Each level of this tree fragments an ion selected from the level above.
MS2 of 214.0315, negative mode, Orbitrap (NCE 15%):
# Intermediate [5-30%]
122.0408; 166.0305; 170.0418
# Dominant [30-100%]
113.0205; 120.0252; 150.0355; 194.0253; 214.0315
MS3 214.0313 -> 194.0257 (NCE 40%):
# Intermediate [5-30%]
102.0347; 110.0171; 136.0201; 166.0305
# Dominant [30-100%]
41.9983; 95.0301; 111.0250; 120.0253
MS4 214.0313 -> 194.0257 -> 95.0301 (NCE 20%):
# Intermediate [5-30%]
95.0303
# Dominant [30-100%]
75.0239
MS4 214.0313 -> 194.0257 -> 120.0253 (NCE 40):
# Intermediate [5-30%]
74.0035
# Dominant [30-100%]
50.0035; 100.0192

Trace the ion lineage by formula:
C9H6F2NO3- -(FH)-> C9H5FNO3- -(C3HNO3)-> C6H4F-
C9H6F2NO3- -(FH)-> C9H5FNO3- -(C2H2O3)-> C7H3FN-
- What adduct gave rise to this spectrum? [M-H]-
- Formula: C9H7F2NO3
- Structure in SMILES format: O=C(O)CNC(=O)c1ccc(F)cc1F
- What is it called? 2-[(2,4-difluorophenyl)formamido]acetic acid
